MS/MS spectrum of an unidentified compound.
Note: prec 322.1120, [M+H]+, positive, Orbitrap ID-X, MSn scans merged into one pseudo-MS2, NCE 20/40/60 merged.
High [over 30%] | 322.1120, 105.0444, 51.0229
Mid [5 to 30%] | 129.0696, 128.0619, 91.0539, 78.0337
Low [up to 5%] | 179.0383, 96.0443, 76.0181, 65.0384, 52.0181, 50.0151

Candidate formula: C17H15N5S. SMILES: c1ccc(CCCc2nn3c(-c4cccnc4)nnc3s2)cc1.
